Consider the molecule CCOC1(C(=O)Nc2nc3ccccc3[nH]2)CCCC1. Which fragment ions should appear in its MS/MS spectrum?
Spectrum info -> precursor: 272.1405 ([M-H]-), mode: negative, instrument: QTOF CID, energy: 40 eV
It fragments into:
272.1414 (11)
226.0984 (24)
183.0925 (2)
158.0357 (56)
132.0566 (100)
131.0484 (6)
